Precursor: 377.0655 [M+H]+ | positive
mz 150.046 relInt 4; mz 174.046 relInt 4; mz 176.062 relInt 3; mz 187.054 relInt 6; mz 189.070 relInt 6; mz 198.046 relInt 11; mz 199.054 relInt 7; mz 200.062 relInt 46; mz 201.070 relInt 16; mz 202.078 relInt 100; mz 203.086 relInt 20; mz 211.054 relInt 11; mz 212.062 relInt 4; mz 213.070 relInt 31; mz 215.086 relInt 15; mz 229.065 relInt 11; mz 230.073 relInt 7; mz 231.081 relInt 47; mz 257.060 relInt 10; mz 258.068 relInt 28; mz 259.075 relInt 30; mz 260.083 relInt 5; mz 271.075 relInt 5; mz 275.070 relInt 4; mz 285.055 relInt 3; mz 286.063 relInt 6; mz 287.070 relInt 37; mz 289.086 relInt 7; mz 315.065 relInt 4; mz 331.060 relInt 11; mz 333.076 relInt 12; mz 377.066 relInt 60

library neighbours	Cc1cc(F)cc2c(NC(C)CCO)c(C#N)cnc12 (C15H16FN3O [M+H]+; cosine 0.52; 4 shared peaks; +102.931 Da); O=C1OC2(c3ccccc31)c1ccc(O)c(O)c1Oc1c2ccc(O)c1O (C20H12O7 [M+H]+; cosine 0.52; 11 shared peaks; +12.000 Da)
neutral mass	376.0583
formula	C21H12O7
fragments	333.076 C20H13O5+; 331.060 C20H11O5+; 289.086 C19H13O3+; 287.070 C19H11O3+; 286.063 C19H10O3+; 259.075 C18H11O2+; 258.068 C18H10O2+; 257.060 C18H9O2+
neutral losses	CO2 (carbon dioxide) to 333.076; CH2O2 (formic acid (or H2O + CO)) to 331.060
groups	carboxylic acid; lactone; phenol; benzene ring
smiles	O=C(O)c1ccc2c(c1)C1(OC2=O)c2ccc(O)cc2Oc2cc(O)ccc21
name	6-Carboxyfluorescein
instrument	Orbitrap ID-X, MSn scans merged into one pseudo-MS2
collision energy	merged NCE 20/40/60/75
